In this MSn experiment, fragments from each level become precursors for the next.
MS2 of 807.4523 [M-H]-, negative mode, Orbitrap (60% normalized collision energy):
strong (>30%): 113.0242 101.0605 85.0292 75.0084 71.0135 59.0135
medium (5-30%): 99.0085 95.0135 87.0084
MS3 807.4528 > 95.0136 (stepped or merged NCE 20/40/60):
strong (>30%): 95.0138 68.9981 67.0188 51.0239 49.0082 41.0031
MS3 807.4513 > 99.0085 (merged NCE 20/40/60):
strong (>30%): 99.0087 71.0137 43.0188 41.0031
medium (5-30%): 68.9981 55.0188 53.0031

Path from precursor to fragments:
C43H67O14- -(C38H64O12)-> C5H3O2-
C43H67O14- -(C39H64O11)-> C4H3O3-
formula: C43H68O14
class: Lipids and lipid-like molecules > Prenol lipids > Terpene glycosides
smiles: CCC(C)C(=O)OC1C(O)C2(COC(C)=O)C(O)CC3(C)C(=CCC4C5(C)CCC(OC6OC(C(=O)O)C(O)C(O)C6O)C(C)(CO)C5CCC43C)C2CC1(C)C
name: Gymnemic acid II
main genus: Gymnema
